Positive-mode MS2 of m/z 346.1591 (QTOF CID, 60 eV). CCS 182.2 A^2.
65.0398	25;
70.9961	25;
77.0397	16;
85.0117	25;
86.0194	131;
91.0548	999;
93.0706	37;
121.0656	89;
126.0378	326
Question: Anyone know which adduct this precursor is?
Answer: [M+H]+
Question: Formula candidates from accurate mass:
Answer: C15H24FN3O3S (-1.2 ppm), C16H17F2N7 (+1.4 ppm), C18H23N3O2S (+2.1 ppm), C10H28ClN7S2 (-5.2 ppm), C17H22F3NO3 (-9.7 ppm); 59 CHNOPSFCl formulas within 10 ppm
Question: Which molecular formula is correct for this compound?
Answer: C18H23N3O2S
Question: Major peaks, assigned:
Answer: 126.0378 C6H8NS+; 121.0656 C8H9O+; 93.0706 C7H9+; 91.0548 C7H7+
Question: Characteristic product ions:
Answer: 91.0548 = benzyl/tropylium
Question: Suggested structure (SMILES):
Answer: COc1ccccc1CN(C(=O)NCc1nc(C)c(C)s1)C1CC1
